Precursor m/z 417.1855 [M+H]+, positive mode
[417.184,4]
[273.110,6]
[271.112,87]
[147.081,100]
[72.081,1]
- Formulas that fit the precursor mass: C22H25F5O2 (+1.8 ppm), C22H28N2O4S (+3.0 ppm), C15H20F4N10 (-6.3 ppm); 140 CHNOPSFCl formulas within 10 ppm
- What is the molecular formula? C22H28N2O4S
- Formula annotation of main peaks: 147.081 C10H11O+
- Functional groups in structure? amide, phenol, sulfonamide, benzene ring
- What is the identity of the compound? 3-(diethylsulfamoyl)-N-(5-hydroxy-1,2,3,4-tetrahydronaphthalen-1-yl)-4-methylbenzamide
- In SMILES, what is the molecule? N(CC)(CC)S(=O)(=O)c1cc(C(=O)NC2CCCc3c(O)cccc32)ccc1C
- Instrument: Bruker timsTOF Pro 2
- CE: 20 eV
- Collision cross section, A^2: 205.1
